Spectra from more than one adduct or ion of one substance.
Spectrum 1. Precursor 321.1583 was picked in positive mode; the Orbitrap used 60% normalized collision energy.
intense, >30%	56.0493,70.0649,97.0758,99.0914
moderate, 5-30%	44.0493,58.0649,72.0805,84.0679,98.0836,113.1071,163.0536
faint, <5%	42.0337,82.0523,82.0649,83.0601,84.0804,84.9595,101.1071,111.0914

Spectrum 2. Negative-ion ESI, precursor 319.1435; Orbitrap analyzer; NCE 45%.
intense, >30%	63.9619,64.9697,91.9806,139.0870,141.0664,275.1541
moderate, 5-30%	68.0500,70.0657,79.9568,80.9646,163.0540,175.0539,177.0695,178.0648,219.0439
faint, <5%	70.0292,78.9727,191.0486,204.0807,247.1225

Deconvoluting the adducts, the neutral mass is 320.1510 from 321.1583 as [M+H]+, 320.1508 from 319.1435 as [M-H]-.
FORMULA: C12H24N4O4S
FRAGMENTS: from the [M+H]+ precursor, 163.0536 C5H11N2O2S+; 99.0914 C5H11N2+; 97.0758 C5H9N2+; 70.0649 C4H8N+; 56.0493 C3H6N+
SMILES: CC(C(=O)O)N1CCN(S(=O)(=O)N2CCN(C)CC2)CC1
NAME: 2-{4-[(4-methylpiperazin-1-yl)sulfonyl]piperazin-1-yl}propanoic acid
